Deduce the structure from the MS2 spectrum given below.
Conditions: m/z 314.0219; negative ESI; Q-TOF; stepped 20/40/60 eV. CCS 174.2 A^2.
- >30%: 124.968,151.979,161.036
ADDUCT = [M-H]-
FORMULA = C12H8F3N3O2S
GROUPS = amide; benzene ring; thiazole; trifluoromethyl
SMILES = NC(=O)c1ccc(NC(=O)c2scnc2C(F)(F)F)cc1
